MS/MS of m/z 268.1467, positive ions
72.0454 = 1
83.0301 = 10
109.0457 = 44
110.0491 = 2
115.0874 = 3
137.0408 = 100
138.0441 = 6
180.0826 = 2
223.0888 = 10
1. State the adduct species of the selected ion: [M+H]+
2. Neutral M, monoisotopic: 267.1383
3. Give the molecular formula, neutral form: C13H18FN3O2
4. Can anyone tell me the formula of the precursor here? C13H19FN3O2+
5. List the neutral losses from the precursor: C2H7N (dimethylamine or ethylamine) to 223.0888
6. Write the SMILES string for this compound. Cc1cc(F)ccc1C(=O)NCCNC(=O)N(C)C
7. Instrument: Bruker timsTOF Pro 2
8. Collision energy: stepped 20/40/60 eV
